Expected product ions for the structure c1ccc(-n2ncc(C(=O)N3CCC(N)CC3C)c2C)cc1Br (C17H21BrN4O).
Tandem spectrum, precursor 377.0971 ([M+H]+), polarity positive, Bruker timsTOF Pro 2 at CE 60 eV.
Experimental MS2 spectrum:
m/z,INTENSITY
115.0423,6
129.0584,25
154.9497,22
155.0609,58
156.0686,73
183.0557,7
184.0639,57
193.9604,8
195.9761,22
207.9742,4
262.9817,100
CCS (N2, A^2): 187.1
